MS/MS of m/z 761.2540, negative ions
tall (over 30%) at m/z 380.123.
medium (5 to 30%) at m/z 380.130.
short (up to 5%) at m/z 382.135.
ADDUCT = [2M-H]-
FORMULA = C18H18F3N3O3
INSTRUMENT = Bruker timsTOF Pro 2
COLLISION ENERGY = 40 eV
CCS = 271.7
